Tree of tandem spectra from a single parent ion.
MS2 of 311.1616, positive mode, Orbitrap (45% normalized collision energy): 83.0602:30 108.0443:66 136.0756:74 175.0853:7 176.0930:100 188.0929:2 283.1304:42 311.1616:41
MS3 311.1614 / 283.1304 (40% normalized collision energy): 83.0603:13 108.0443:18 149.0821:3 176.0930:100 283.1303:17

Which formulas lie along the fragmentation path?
C16H19N6O+, minus C2H4 gives C14H15N6O+
- Adduct: [M+H]+
- MolecularFormula: C16H18N6O
- Structure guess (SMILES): CCOc1ccc(CNc2cc(-n3ccnc3C)ncn2)cn1
